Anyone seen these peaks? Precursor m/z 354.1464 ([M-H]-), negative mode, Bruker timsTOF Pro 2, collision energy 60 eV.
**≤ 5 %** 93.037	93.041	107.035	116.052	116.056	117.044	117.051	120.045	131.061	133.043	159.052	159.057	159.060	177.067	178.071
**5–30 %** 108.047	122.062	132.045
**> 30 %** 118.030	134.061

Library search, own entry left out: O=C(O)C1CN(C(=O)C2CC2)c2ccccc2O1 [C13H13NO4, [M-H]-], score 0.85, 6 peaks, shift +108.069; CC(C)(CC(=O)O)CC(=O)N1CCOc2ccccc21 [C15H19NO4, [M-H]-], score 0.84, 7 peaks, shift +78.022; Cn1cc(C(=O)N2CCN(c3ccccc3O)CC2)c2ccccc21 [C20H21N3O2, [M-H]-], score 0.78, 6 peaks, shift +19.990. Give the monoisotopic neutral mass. 355.1532. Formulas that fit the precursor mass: C19H21N3O4 (+1.3 ppm), C16H22FN3O5 (-1.9 ppm), C15H25F3NO3P (+3.6 ppm), C12H18FN9O3 (+5.7 ppm), C14H24ClF6N (+9.9 ppm); 60 CHNOPSFCl formulas within 10 ppm. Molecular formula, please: C19H21N3O4. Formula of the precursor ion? C19H20N3O4-. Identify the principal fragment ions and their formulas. 134.061 C8H8NO-, 133.043 C7H5N2O-, 132.045 C8H6NO-, 122.062 C7H8NO-, 118.030 C7H4NO-, 108.047 C6H6NO-, 93.037 C6H5O-. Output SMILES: CC(=O)N1CC(C(=O)NCc2c(C)cc(C)[nH]c2=O)Oc2ccccc21.
